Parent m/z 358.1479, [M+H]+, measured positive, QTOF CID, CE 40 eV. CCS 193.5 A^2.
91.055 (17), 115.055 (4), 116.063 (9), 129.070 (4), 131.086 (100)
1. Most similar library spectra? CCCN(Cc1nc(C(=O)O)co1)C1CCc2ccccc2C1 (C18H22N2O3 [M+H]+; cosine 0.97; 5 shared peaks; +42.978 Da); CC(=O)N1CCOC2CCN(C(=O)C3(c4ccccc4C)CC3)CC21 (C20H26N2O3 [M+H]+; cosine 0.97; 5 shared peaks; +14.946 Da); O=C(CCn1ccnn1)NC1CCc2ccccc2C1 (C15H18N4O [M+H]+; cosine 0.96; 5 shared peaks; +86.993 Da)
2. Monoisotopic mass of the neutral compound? 357.1399
3. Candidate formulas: C20H23NO3S (+2.1 ppm), C10H24FN7O2S2 (-3.0 ppm), C10H21F6N5S (-4.4 ppm), C9H21ClFN9O3 (-9.4 ppm); 67 CHNOPSFCl formulas within 10 ppm
4. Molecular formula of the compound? C20H23NO3S
5. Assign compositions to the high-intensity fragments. 131.086 C10H11+, 129.070 C10H9+, 116.063 C9H8+, 115.055 C9H7+, 91.055 C7H7+
6. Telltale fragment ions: 91.055 = benzyl/tropylium
7. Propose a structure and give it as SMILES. CCS(=O)(=O)c1cccc(CC(=O)NCc2ccc(C3CC3)cc2)c1
